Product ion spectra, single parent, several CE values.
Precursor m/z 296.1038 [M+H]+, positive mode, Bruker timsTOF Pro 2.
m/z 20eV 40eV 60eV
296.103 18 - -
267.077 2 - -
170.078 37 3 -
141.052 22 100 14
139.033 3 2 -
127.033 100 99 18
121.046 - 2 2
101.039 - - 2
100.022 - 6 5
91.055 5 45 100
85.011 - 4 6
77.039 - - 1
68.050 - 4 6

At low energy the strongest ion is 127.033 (C5H7N2S+), but at high energy 91.055 (C7H7+) outgrows it.
fragments: 170.078 C9H10F2N+; 141.052 C8H7F2+; 127.033 C5H7N2S+; 91.055 C7H7+
formula: C14H15F2N3S
smiles: FC(F)C(NCc1nnc(C2CC2)s1)c1ccccc1
